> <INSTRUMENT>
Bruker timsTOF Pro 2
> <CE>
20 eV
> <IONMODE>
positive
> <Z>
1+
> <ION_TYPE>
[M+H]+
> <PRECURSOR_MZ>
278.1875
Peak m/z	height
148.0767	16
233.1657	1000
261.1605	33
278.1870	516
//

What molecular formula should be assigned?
C15H23N3O2
Major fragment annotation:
261.1605 C15H21N2O2+, 233.1657 C14H21N2O+
Structural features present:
amide, pyridine
In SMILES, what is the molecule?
CC(C)c1ccc(C(=O)NC(C(N)=O)C(C)(C)C)cn1
Compound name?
(2S)-3,3-dimethyl-2-{[6-(propan-2-yl)pyridin-3-yl]formamido}butanamide
